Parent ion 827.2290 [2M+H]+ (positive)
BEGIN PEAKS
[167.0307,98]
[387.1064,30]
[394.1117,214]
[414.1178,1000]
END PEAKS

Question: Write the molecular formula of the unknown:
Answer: C20H14F3N5O2
Question: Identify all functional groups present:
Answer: amide, benzene ring, pyrazole, pyrimidine, trifluoromethyl
Question: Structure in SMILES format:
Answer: O=C(Cc1cccc(C(F)(F)F)c1)Nc1ccc(-n2ncc3c(=O)[nH]cnc32)cc1
Question: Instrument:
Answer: Bruker timsTOF Pro 2
Question: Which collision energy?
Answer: 20/40/60 eV combined
Question: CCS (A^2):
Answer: 276.8
